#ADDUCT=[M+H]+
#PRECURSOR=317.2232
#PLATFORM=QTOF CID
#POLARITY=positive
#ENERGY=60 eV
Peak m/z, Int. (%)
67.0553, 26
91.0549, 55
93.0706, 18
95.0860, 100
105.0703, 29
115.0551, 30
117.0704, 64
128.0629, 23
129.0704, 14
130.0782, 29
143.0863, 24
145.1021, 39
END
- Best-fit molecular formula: C19H28N2O2
- Structure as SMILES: CC1(CNC(=O)NCC2CCCC(O)C2)Cc2ccccc2C1
